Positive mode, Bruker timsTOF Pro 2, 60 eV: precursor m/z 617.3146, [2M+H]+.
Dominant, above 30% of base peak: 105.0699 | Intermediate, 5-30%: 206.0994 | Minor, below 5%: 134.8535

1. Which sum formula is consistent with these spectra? C19H20N2O2
2. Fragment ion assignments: 105.0699 C8H9+
3. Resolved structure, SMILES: Cc1ccc(CN(C)C(=O)c2ccc3c(c2)CCC(=O)N3)cc1
